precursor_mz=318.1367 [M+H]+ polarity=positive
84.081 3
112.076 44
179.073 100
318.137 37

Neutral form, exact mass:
317.1288
Deduce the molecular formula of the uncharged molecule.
C15H16FN5O2
What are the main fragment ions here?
179.073 C8H8FN4+; 112.076 C6H10NO+
What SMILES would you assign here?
O=C1CCCCC(C(=O)Nc2ccc(-c3nc[nH]n3)cc2F)N1
Instrument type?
Bruker timsTOF Pro 2
Collision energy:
20 eV
Collision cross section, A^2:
182.2
